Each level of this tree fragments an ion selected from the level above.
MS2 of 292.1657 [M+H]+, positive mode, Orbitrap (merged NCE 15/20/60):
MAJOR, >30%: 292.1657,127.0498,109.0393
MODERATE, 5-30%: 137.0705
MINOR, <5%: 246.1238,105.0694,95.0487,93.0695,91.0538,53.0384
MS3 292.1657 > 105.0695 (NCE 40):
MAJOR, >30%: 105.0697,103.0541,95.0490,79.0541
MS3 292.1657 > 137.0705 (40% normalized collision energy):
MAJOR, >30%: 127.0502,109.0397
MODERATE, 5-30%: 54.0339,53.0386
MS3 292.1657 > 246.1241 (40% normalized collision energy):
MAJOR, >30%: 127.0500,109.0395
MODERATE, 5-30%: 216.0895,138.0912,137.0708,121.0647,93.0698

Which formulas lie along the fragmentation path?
C15H22N3O3+ -(C7H13N3O3)-> C8H9+
C15H22N3O3+ -(C8H13NO2)-> C7H9N2O+
C15H22N3O3+ -(C2H6O)-> C13H16N3O2+
- What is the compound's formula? C15H21N3O3
- Connectivity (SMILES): CCn1nc(C)cc1C(=O)N1CCC2(CC1)CC2C(=O)O
